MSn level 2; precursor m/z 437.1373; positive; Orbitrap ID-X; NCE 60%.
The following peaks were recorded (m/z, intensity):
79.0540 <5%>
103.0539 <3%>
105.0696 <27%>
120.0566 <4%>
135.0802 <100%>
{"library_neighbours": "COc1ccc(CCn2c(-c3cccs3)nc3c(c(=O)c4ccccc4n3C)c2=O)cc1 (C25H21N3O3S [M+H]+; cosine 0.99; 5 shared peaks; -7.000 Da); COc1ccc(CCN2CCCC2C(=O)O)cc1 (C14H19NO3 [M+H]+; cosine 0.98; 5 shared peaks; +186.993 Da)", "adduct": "[M+H]+", "formula": "C23H21ClN4O3", "precursor_ion": "C23H22ClN4O3+", "fragments": "135.0802 C9H11O+, 105.0696 C8H9+, 79.0540 C6H7+", "groups": "amide, methoxy, benzene ring, aryl chloride", "smiles": "COc1ccc(C(C)NC(=O)Cn2cccc2-c2nc(-c3cccc(Cl)c3)no2)cc1"}
